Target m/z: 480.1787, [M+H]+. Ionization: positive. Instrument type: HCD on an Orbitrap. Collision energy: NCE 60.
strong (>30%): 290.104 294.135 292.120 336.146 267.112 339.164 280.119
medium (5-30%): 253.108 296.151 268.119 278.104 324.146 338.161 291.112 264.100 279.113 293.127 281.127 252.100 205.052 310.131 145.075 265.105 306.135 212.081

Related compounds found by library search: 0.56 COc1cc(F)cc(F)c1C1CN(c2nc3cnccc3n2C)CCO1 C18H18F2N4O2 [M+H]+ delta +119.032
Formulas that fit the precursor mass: C24H34NO3PS2 (-0.7 ppm), C25H26ClN5O3 (-2.1 ppm), C22H29N3O7S (-2.5 ppm); 130 CHNOPSFCl formulas within 5 ppm
Q: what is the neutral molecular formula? C25H26ClN5O3
Translate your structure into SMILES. Cc1cc(N2CCOCC2)cc2[nH]c(-c3c(NCC(O)c4cccc(Cl)c4)cc[nH]c3=O)nc12
